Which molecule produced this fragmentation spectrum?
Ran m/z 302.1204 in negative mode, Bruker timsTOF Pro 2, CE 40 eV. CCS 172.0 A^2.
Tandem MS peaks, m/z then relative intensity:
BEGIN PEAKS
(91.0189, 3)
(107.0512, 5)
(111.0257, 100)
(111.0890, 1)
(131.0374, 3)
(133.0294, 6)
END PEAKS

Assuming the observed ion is [M-H]-, M is 302.1204 + 1.0073 = 303.1277 Da.
35 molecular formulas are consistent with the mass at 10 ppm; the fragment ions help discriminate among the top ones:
C14H19F2NO4 -1.8 ppm, 99%
C17H18FNO3 +2.0 ppm, 99%
C13H17N7S +3.5 ppm, 99%
C20H17NO2 +5.8 ppm, 99%
C15H18ClN5 +8.6 ppm, 99%
Coverage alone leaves C17H18FNO3 and C13H17N7S tied. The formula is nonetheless C17H18FNO3 (+2.0 ppm, RDBE 9).
Annotated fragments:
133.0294 C8H5O2-, loss of C9H12FNO
131.0374 C8H5NO-, loss of C9H12FO2
111.0257 C6H4FO-, loss of C11H13NO2
91.0189 C6H3O-, loss of C11H14FNO2
Which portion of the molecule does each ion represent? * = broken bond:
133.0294 *C(=O)Cc1ccccc1O
131.0374 *NC(=O)Cc1ccccc1*
111.0257 *Oc1ccccc1F
91.0189 *c1ccccc1O
Compound: CC(CNC(=O)Cc1ccccc1O)Oc1ccccc1F; Formula: C17H18FNO3
Any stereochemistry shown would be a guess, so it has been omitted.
